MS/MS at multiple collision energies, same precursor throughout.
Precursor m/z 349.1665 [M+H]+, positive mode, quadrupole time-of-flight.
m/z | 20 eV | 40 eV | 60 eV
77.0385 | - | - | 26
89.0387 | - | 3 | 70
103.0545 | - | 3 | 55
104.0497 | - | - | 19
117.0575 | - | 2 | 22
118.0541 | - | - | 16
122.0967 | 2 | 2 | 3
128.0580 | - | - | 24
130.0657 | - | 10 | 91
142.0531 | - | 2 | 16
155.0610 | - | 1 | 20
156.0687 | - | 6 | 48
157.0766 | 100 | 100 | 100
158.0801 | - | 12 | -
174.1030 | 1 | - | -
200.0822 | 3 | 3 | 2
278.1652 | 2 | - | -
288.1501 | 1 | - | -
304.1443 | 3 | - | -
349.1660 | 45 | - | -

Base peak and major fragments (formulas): 157.0766 C10H9N2+; 156.0687 C10H8N2+; 155.0610 C10H7N2+; 142.0531 C9H6N2+; 130.0657 C9H8N+; 118.0541 C7H6N2+; 117.0575 C8H7N+; 104.0497 C7H6N+. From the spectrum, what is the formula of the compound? C20H20N4O2. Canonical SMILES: CCc1cccc(NC(=O)C(=O)NCc2cccc(-n3cccn3)c2)c1.
